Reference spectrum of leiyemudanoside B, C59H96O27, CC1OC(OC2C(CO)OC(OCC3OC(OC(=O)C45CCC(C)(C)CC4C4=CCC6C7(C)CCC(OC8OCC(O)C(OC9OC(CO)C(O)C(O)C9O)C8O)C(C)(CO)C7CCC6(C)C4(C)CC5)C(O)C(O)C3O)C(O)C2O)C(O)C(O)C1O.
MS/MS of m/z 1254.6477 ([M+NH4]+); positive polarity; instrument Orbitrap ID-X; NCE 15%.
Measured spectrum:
455.353 (rel. int. 100)
309.119 (rel. int. 74) C12H21O9+
279.109 (rel. int. 68) C11H19O8+
437.343 (rel. int. 58)
295.104 (rel. int. 51)
